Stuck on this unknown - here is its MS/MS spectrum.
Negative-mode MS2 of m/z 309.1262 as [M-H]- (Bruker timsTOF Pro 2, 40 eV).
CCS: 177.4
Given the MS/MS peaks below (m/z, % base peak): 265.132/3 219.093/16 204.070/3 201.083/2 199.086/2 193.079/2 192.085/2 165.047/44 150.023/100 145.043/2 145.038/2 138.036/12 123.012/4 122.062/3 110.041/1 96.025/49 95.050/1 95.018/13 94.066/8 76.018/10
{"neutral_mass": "310.1329", "precursor_ion": "C15H18FN2O4-", "fragments": "219.093 C12H12FN2O-; 165.047 C8H6FN2O-; 150.023 C7H3FN2O-; 96.025 C5H3FN-; 95.018 C5H2FN-", "formula": "C15H19FN2O4", "rdbe": "7", "groups": "carboxylic acid; amide; pyridine; aryl fluoride", "smiles": "CCOC1CC(NC(=O)c2ccc(F)cn2)(C(=O)O)C1(C)C"}
